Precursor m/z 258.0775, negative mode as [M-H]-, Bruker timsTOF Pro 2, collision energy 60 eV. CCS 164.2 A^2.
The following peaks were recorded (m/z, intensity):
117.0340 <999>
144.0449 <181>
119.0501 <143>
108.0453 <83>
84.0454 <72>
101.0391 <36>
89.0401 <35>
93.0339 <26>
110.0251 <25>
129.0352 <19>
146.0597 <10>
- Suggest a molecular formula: C14H13NO4
- Identify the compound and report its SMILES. O=C(O)C1CC1C(=O)NCc1cc2ccccc2o1
